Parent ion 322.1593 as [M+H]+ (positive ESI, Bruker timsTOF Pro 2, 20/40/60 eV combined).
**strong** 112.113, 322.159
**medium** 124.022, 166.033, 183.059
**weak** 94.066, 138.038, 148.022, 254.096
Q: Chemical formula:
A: C16H23N3O2S
Q: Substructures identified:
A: amide; tertiary amine; thioether; benzene ring
Q: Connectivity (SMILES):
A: CN(CC(=O)Nc1ccccc1SCC(N)=O)C1CCCC1
Q: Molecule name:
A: 2-[(2-{2-[cyclopentyl(methyl)amino]acetamido}phenyl)sulfanyl]acetamide
